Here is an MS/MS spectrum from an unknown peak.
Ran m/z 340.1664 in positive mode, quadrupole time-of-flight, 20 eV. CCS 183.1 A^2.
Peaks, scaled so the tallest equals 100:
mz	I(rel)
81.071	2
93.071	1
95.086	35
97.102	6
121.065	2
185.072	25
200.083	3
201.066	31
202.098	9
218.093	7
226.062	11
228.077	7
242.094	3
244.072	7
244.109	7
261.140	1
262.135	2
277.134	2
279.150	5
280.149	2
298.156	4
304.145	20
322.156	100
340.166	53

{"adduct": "[M+H]+", "formula": "C19H21N3O3", "smiles": "O=C(CC1=CCCCC1)NCc1cccc(-n2ccc(C(=O)O)n2)c1", "name": "1-(3-{[2-(cyclohex-1-en-1-yl)acetamido]methyl}phenyl)-1H-pyrazole-3-carboxylic acid"}
